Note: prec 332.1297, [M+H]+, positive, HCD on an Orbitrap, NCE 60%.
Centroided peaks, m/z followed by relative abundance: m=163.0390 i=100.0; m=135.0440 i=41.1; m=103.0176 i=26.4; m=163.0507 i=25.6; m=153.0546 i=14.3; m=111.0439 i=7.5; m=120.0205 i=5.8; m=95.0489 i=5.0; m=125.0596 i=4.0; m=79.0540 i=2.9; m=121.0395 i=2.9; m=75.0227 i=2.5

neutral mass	331.1220
precursor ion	C18H19FNO4+
fragments	163.0390 C9H7O3+; 135.0440 C8H7O2+; 103.0176 C7H3O+
formula	C18H18FNO4
rdbe	10
groups	ester; amide; methoxy; benzene ring; aryl fluoride
smiles	COC(=O)c1ccc(C(=O)NCC(OC)c2cccc(F)c2)cc1
